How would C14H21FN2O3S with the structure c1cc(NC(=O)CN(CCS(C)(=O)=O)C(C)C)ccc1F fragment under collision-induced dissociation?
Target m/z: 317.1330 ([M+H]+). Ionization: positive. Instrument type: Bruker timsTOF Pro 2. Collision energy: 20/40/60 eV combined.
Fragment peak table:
strong (>30%): 136.0431 178.0901
medium (5-30%): 317.1334 275.0862 78.9846 107.0165 138.0397
weak (<5%): 180.0873 124.0560
